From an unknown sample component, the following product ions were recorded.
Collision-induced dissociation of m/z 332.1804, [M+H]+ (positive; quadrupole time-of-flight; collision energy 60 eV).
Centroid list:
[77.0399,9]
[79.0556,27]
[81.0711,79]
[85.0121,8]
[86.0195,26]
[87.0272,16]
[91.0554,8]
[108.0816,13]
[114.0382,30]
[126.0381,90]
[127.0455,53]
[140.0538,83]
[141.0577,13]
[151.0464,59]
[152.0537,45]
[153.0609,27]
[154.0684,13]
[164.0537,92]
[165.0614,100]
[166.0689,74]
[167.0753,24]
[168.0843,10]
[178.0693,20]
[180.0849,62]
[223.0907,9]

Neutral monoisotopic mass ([M+H]+): 332.1804 - 1.0073 = 331.1731 Da
Mass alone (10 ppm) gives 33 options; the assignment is C18H25N3OS, error +3.9 ppm, RDBE 8.
Breaking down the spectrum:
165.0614 C9H11NS+, loss of C9H15N2O
164.0537 C9H10NS+, loss of C9H16N2O
140.0538 C7H10NS+, loss of C11H16N2O
126.0381 C6H8NS+, loss of C12H18N2O
81.0711 C6H9+, loss of C12H17N3OS
Pieces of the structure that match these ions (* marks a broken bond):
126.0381 *C(*)c1nc(C)c(C)s1
81.0711 *C1(*)CCCCC1
Pretty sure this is Cc1nc(C2CCCN(C(=O)C3(C#N)CCCCC3)C2)sc1C - formula checks out as C18H25N3OS.
